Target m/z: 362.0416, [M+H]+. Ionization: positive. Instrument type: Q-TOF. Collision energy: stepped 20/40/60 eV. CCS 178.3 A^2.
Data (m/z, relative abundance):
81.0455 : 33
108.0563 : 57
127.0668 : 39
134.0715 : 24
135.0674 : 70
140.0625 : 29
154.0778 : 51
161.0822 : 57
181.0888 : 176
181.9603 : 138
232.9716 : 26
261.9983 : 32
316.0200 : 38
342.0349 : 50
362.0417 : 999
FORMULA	C15H13BrFN5
NAME	2-(4-bromophenyl)-N-[1-(2-fluoroethyl)-1H-pyrazol-4-yl]pyrimidin-4-amine
SMILES	FCCn1cc(Nc2ccnc(-c3ccc(Br)cc3)n2)cn1
